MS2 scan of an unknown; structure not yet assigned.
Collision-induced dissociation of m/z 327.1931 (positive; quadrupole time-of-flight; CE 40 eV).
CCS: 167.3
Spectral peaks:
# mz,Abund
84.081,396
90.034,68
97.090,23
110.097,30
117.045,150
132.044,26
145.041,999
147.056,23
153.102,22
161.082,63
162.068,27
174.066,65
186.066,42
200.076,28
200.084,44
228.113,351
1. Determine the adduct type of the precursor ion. [M+H]+
2. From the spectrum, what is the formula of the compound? C17H22N6O
3. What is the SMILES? O=C(c1ccccc1-n1cnnn1)N1CCCC(N2CCCC2)C1
4. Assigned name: 3-(pyrrolidin-1-yl)-1-[2-(1H-1,2,3,4-tetrazol-1-yl)benzoyl]piperidine
